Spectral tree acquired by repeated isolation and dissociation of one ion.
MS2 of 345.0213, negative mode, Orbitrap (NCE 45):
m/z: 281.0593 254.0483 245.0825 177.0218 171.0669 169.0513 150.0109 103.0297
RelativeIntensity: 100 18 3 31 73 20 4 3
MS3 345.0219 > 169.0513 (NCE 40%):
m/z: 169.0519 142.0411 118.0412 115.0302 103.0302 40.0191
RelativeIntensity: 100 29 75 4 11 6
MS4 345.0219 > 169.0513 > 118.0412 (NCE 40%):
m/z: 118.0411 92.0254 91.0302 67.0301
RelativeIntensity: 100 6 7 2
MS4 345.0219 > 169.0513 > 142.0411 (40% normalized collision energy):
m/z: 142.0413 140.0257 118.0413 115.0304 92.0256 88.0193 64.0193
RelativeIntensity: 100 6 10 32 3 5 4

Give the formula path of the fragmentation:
C15H10ClN4O2S- -(C6H5ClO2S)-> C9H5N4- -(C3HN)-> C6H4N3-
C15H10ClN4O2S- -(C6H5ClO2S)-> C9H5N4- -(CHN)-> C8H4N3-
Adduct	[M-H]-
Formula	C15H11ClN4O2S
Smiles	c1c(Cl)cccc1S(=O)(=O)Nc1ccc(-c2cncnc2)cn1
